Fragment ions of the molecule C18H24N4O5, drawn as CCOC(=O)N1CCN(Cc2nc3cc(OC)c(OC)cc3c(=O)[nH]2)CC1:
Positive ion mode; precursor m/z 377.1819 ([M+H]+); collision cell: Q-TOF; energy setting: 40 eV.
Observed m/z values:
| m/z | rel. int. |
|---|---|
| 97.0767 | 15 |
| 99.0922 | 9 |
| 143.0824 | 26 |
| 171.1136 | 100 |
| 189.0667 | 5 |
| 192.0660 | 5 |
| 219.0768 | 21 |
